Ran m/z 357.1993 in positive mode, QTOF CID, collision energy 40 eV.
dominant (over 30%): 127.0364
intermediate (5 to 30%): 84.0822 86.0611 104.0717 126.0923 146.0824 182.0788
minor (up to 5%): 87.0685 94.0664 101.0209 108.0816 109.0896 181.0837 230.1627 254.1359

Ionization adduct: [M+H]+
Exact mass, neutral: 356.1911
What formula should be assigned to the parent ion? C18H27F2N2O3+
Assigned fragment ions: 146.0824 C6H12NO3+, 127.0364 C7H5F2+, 126.0923 C7H12NO+, 104.0717 C4H10NO2+, 86.0611 C4H8NO+
Ion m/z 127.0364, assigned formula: C7H5F2+
The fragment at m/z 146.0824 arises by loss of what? C12H15F2N
Identify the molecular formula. C18H26F2N2O3
Unsaturation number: 6
Annotated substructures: amide, tertiary amine, benzene ring, morpholine, aryl fluoride
Resolved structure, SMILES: CN(C)C(=O)COCC1CN(Cc2ccc(F)cc2F)CC(C)(C)O1
